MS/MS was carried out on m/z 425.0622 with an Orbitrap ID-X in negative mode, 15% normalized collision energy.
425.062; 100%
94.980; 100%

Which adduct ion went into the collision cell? [M+Cl]-. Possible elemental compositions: C11H19ClN10S2 (+1.0 ppm), C16H13ClF2N8 (+2.1 ppm), C12H21ClF2N4O4S (-3.1 ppm), C17H21Cl2FN2O3 (+3.8 ppm); 92 CHNOPSFCl formulas within 5 ppm. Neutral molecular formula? C17H21Cl2FN2O3. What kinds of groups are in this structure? alcohol, urea, benzene ring, morpholine, aryl fluoride, aryl chloride. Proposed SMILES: O=C(NC1CCC(O)CC1)N1CCOC(c2cc(F)c(Cl)cc2Cl)C1.
